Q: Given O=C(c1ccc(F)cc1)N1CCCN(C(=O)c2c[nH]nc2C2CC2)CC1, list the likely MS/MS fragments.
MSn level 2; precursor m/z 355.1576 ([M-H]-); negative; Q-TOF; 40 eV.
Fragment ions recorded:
138.036:100 355.159:83 221.109:47 107.062:33 95.031:22 164.052:10 133.040:9 221.118:7 70.066:5 176.081:3 176.084:3
Ion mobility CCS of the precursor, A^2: 185.1
